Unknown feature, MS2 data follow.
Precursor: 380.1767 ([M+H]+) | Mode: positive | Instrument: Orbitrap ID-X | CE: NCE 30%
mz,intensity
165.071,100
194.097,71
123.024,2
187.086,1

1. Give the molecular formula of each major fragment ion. 194.097 C11H13FNO+, 165.071 C10H10FO+
2. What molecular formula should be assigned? C22H22FN3O2
3. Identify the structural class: Carbonyl compounds
4. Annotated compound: droperidol
5. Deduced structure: O=C(CCCN1CC=C(n2c(=O)[nH]c3ccccc32)CC1)c1ccc(F)cc1
